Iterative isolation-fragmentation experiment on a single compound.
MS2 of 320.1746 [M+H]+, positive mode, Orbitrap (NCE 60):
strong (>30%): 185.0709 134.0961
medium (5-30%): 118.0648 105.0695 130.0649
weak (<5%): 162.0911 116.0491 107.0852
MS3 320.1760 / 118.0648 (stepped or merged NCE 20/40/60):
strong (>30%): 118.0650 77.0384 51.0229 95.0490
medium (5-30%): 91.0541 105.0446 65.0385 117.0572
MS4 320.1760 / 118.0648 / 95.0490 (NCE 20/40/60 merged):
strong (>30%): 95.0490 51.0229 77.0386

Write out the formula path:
C20H22N3O+, minus C12H14N2O gives C8H8N+
Question: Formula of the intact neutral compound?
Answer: C20H21N3O
Question: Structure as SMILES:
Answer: Cc1ccc(N(C)C(=O)c2cnn(-c3ccccc3)c2C)c(C)c1
Question: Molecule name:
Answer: N-(2,4-dimethylphenyl)-N,5-dimethyl-1-phenyl-1H-pyrazole-4-carboxamide
